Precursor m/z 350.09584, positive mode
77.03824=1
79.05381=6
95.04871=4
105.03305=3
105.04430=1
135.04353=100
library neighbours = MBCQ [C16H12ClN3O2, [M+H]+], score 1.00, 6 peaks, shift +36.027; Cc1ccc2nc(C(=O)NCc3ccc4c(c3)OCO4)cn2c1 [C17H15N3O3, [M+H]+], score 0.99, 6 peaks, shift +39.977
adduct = [M+H]+
neutral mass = 349.0885
formula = C19H15N3O2S
fragments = 135.04353 C8H7O2+, 95.04871 C6H7O+, 79.05381 C6H7+
groups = thioether; benzene ring; pyridine
smiles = Cc1cc2nnc(SCc3ccc4c(c3)OCO4)n2c2ccccc12
instrument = Orbitrap ID-X
collision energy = NCE 60
